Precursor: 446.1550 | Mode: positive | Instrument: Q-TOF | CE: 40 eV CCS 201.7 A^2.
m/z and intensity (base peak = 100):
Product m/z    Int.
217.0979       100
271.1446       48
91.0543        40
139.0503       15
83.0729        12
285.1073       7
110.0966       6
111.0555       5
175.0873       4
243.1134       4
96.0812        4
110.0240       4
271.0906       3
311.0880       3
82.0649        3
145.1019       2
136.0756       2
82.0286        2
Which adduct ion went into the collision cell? [M+H]+. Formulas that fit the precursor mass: C22H24FN3O4S (+1.3 ppm), C13H25ClFN7O7 (-2.4 ppm), C11H28Cl2F3N9S (-9.1 ppm), C21H19N9OS (+9.9 ppm); 221 CHNOPSFCl formulas within 10 ppm. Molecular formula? C22H24FN3O4S. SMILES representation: O=C1CC(N2CCC(NS(=O)(=O)c3ccc(F)cc3)CC2)C(=O)N1Cc1ccccc1.
